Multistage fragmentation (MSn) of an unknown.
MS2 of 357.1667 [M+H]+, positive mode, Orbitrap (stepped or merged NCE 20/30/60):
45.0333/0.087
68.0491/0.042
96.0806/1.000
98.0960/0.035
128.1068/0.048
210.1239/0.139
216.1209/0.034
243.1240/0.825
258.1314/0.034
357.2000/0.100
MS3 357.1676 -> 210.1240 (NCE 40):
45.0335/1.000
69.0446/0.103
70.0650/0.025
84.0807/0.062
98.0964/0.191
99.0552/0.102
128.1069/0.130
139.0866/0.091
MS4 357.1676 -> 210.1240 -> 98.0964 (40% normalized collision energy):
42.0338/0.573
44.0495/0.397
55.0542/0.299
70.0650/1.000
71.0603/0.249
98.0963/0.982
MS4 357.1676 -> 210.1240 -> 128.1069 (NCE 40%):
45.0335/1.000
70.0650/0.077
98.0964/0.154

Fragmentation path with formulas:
C17H21N6O3+ -(C7H5N3O)-> C10H16N3O2+ -(C4H4N2O2)-> C6H12N+
Anyone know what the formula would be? C17H20N6O3
Which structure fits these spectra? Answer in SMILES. COCc1noc(C2CCCCN2Cc2nc(-c3ccccn3)no2)n1
Putative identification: 2-[5-({2-[3-(METHOXYMETHYL)-1,2,4-OXADIAZOL-5-YL]PIPERIDIN-1-YL}METHYL)-1,2,4-OXADIAZOL-3-YL]PYRIDINE
